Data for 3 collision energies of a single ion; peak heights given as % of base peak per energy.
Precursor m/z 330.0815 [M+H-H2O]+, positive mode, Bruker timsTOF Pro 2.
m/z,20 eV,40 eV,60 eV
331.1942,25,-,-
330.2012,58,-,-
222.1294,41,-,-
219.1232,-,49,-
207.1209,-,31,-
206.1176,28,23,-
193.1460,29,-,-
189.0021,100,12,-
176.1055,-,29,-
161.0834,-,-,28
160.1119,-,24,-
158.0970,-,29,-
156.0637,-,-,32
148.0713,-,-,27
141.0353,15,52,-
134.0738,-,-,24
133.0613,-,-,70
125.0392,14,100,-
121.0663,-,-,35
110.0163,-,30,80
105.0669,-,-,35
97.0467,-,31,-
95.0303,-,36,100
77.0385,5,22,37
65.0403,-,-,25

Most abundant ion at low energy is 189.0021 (C7H6FO3S+); at high energy it is 95.0303 (C6H4F+).
- Major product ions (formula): 189.0021 C7H6FO3S+; 156.0637 C7H10NO3+; 125.0392 C7H6FO+; 110.0163 C6H3FO+; 95.0303 C6H4F+; 77.0385 C6H5+
- What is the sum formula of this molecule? C14H18FNO6S
- Which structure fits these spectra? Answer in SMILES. COc1ccc(S(=O)(=O)NCC2(C(=O)O)CCOCC2)cc1F
